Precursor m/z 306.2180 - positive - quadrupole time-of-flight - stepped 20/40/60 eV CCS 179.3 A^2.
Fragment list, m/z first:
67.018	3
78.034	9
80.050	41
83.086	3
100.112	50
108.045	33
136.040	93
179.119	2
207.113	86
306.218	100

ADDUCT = [M+H]+
FORMULA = C17H27N3O2
SMILES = C1CC(C)CN(C(C)(C)CNC(=O)c2ccn(C)c(=O)c2)C1
NAME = 1-methyl-N-[2-methyl-2-(3-methylpiperidin-1-yl)propyl]-2-oxo-1,2-dihydropyridine-4-carboxamide
